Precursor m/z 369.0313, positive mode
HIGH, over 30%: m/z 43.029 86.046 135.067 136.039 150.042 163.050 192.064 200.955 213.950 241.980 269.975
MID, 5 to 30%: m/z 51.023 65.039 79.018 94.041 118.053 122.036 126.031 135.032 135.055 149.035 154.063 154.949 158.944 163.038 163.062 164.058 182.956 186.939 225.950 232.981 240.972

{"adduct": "[M+H]+", "neutral_mass": "368.0233", "formula": "C12H13BrN6O3", "fragments": "225.950 C8H5BrNO2+; 200.955 C7H6BrO2+; 86.046 CH4N5+", "smiles": "CCOc1cc(C=Nn2nnnc2N)c(Br)cc1OC(C)=O", "instrument": "Orbitrap ID-X", "collision_energy": "60% (normalized)"}
